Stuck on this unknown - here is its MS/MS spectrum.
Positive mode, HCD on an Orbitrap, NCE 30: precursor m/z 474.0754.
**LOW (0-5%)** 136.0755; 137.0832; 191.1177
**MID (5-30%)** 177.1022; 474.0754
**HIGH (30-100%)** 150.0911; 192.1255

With [M+H]+ as the ion type, we get M = 474.0754 - 1.0073 = 473.0681.
196 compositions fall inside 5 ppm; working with C19H18F3N3O4S2 (-2.0 ppm; RDBE 11).
Annotated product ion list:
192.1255 C11H16N2O+, loss of C8H3F3NO3S2
191.1177 C11H15N2O+, loss of C8H4F3NO3S2
177.1022 C10H13N2O+, loss of C9H6F3NO3S2
150.0911 C9H12NO+, loss of C10H7F3N2O3S2
136.0755 C8H10NO+, loss of C11H9F3N2O3S2
Fragment-to-structure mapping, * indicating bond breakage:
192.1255 *N1CCN(c2cccc(OC)c2)CC1
191.1177 *N1CCN(c2cccc(OC)c2)CC1
177.1022 *Oc1cccc(N2CCN(*)CC2)c1
Answer: 1-(3-METHOXYPHENYL)-4-({4-[5-(TRIFLUOROMETHYL)-1,2-OXAZOL-3-YL]THIOPHEN-2-YL}SULFONYL)PIPERAZINE; C19H18F3N3O4S2; O=S(=O)(c1cc(-c2cc(C(F)(F)F)on2)cs1)N1CCN(c2cccc(OC)c2)CC1
